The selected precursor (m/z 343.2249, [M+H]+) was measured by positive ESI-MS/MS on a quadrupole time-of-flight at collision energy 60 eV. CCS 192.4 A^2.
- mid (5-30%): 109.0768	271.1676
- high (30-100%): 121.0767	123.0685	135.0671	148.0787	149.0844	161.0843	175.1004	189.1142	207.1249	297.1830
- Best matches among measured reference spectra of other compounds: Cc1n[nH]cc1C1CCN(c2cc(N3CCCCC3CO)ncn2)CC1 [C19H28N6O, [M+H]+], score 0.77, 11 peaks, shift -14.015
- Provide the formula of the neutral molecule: C18H26N6O
- Interpreted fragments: 297.1830 C16H21N6+, 207.1249 C10H15N4O+, 189.1142 C10H13N4+, 175.1004 C9H11N4+, 161.0843 C8H9N4+, 149.0844 C7H9N4+, 135.0671 C6H7N4+, 123.0685 C5H7N4+
- What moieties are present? alcohol, piperidine, pyrrolidine, pyrazole, pyrimidine
- 2D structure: Cc1n[nH]cc1C1CCN(c2cc(N3CCCC3CO)ncn2)CC1
